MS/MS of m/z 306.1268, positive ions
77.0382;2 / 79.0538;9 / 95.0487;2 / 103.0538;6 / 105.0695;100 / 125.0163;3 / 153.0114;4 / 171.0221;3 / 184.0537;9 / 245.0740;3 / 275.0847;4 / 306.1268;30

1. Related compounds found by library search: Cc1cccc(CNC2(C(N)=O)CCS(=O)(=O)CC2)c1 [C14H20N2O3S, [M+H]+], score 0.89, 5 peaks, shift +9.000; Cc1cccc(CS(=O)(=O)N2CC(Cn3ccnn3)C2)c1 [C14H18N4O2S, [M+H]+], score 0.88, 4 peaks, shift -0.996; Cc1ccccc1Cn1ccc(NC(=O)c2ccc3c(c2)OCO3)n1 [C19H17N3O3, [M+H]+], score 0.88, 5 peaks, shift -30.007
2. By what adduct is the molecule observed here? [M+H]+
3. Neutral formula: C15H19N3O2S
4. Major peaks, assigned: 184.0537 C7H10N3OS+; 105.0695 C8H9+; 79.0538 C6H7+
5. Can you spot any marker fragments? 77.0382 = phenyl
6. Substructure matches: amide; alcohol; thioether; benzene ring; imidazole
7. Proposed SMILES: CNC(=O)Cn1c(CO)cnc1SCc1ccccc1C
8. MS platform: Orbitrap ID-X
9. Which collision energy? stepped or merged NCE 20/30/60
